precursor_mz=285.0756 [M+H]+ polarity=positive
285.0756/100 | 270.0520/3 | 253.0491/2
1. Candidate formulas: C16H12O5 (-0.5 ppm), C9H12N6O3S (-2.9 ppm), C11H15F3O3S (-3.8 ppm), C9H9F5N4O (-4.7 ppm); 25 CHNOPSFCl formulas within 5 ppm
2. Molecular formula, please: C16H12O5
3. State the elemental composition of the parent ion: C16H13O5+
4. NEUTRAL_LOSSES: CH3 (a methyl radical) to 270.0520
5. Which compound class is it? Phenylpropanoids and polyketides / Isoflavonoids
6. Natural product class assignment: Shikimates and Phenylpropanoids; Isoflavonoids
7. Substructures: phenol; methoxy; benzene ring
8. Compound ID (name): 3'-Methoxydaidzein
9. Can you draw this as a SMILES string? COc1cc(-c2coc3cc(O)ccc3c2=O)ccc1O
10. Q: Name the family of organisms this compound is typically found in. Fabaceae
11. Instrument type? Orbitrap ID-X
12. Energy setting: NCE 20
